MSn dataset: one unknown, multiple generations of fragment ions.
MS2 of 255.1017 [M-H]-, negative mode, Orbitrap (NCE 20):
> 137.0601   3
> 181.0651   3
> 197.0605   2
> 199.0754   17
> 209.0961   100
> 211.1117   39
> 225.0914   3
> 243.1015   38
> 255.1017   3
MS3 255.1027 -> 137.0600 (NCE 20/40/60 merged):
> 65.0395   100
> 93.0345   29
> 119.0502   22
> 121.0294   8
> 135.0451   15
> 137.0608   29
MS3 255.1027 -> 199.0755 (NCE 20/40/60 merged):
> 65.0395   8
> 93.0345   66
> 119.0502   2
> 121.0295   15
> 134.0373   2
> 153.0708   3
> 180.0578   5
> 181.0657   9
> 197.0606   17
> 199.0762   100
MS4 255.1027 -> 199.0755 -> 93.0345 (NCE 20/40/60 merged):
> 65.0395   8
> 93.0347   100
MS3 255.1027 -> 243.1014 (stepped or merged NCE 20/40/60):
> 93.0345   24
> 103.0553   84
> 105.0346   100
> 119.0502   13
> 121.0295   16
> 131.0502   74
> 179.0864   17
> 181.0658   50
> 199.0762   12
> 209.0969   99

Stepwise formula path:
C16H15O3- -(C8H6O)-> C8H9O2-
C16H15O3- -(C3H4O)-> C13H11O2-
C16H15O3- -(C)-> C15H15O3-
FORMULA	C16H16O3
SMILES	CC(C(=O)O)c1cccc(C(O)c2ccccc2)c1
